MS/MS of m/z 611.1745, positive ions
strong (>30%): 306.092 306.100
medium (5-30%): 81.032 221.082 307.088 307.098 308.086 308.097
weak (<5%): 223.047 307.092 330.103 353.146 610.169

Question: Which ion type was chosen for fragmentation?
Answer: [2M+H]+
Question: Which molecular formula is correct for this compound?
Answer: C14H15N3O3S
Question: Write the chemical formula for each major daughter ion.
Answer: 81.032 C5H5O+
Question: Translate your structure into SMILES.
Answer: CC(=O)Nc1nc(C(=O)N(Cc2ccco2)C2CC2)cs1
Question: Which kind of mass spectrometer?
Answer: Bruker timsTOF Pro 2
Question: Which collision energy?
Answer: 20 eV
Question: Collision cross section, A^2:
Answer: 235.8
